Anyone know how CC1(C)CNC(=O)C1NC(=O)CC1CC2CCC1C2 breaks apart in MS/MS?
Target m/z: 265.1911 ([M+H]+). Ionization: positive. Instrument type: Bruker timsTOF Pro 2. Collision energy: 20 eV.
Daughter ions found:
72.081|4 "C4H10N+"
101.108|6 "C5H13N2+"
109.102|24 "C8H13+"
112.076|6 "C6H10NO+"
129.103|100 "C6H13N2O+"
137.097|11 "C9H13O+"
247.181|25 "C15H23N2O+"
265.191|34 "C15H25N2O2+"
Collision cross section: 166.4
